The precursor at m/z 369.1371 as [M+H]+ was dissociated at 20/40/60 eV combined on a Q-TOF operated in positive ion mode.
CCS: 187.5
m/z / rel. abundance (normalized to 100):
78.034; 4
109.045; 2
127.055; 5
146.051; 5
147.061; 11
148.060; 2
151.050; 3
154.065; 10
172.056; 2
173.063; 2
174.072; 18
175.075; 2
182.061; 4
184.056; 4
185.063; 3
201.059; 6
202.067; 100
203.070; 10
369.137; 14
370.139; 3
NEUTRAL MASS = 368.1285
PRECURSOR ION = C19H18FN4O3+
FORMULA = C19H17FN4O3
SMILES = Cc1n[nH]c(=O)c(C(=O)NCc2cccnc2Oc2cccc(F)c2)c1C
